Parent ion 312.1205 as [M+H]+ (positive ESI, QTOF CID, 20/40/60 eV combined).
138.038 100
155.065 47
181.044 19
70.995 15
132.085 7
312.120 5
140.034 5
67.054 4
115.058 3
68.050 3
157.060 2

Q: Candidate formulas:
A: C14H21N3OS2 (+2.0 ppm), C11H14FN7O3 (-3.2 ppm), C12H26NO2PS2 (-3.3 ppm); 42 CHNOPSFCl formulas within 10 ppm
Q: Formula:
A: C14H21N3OS2
Q: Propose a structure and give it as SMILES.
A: CSC1CCC(NC(=O)NCc2csc(C3CC3)n2)C1
